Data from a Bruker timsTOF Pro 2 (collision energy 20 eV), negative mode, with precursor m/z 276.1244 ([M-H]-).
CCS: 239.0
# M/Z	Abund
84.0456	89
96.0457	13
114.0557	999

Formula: C15H19NO4
Fragments: 114.0557 C5H8NO2-, 84.0456 C4H6NO-
Name: 2-methyl-3-{[(2S)-oxolan-2-yl]formamido}-2-phenylpropanoic acid
Smiles: CC(CNC(=O)C1CCCO1)(C(=O)O)c1ccccc1
